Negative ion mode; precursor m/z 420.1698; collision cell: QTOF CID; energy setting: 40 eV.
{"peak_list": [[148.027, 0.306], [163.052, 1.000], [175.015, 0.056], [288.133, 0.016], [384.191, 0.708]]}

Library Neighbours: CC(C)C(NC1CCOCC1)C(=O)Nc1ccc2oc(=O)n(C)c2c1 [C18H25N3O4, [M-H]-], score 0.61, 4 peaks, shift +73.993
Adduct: [M+Cl]-
Formula: C21H27N3O4
Precursor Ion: C21H27ClN3O4-
Smiles: Cn1c(=O)oc2cc(NC(=O)C3CCC(NC(=O)C4CCCC4)CC3)ccc21
